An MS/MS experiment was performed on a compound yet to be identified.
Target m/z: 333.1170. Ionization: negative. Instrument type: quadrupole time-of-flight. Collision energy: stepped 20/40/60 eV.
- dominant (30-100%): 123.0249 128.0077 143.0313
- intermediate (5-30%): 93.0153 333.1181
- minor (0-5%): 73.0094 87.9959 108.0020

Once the [M-H]- adduct is accounted for, M = 333.1170 + 1.0073 = 334.1243 Da.
Formula: C16H16F2N4O2, +0.4 ppm, RDBE 10 (one of 68 candidates at 10 ppm).
Fragment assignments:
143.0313 C7H5F2O-, loss of C9H10N4O
123.0249 C7H4FO-, loss of C9H11FN4O
Q: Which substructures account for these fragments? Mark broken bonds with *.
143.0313 *c1c(F)cc(OC)cc1F
On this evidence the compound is 2,6-difluoro-4-methoxy-N-[4-(pyrrolidin-1-yl)pyrimidin-5-yl]benzamide (C16H16F2N4O2), SMILES COc1cc(F)c(C(=O)Nc2cncnc2N2CCCC2)c(F)c1.
